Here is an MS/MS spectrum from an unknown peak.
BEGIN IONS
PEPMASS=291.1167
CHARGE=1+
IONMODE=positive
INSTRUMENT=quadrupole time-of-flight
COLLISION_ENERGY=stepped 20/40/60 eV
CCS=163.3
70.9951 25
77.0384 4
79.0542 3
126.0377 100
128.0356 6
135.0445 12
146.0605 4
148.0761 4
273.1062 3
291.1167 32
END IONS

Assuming [M+H]+, what neutral mass results? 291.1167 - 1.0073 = 290.1094 Da.
Note: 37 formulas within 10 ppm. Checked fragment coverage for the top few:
C15H18N2O2S +1.8 ppm, 96%
C12H19FN2O3S -2.1 ppm, 92%
C10H19ClN6S +4.8 ppm, 85%
C8H15FN8OS +7.1 ppm, 85%
Consensus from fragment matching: C15H18N2O2S (+1.8 ppm error, RDBE 8).
Which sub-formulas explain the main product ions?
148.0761 C9H10NO+, loss of C6H9NOS
146.0605 C9H8NO+, loss of C6H11NOS
135.0445 C8H7O2+, loss of C7H12N2S
126.0377 C6H8NS+, loss of C9H11NO2
77.0384 C6H5+, loss of C9H14N2O2S; phenyl
Interpreted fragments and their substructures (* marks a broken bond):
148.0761 *C(=O)c1ccccc1CN(*)C
146.0605 *C(=O)c1ccccc1CN(*)C
135.0445 *Cc1ccccc1C(=O)O
126.0377 *Cc1csc(CC)n1
Taken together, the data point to CCc1nc(CN(C)Cc2ccccc2C(=O)O)cs1 (C15H18N2O2S).
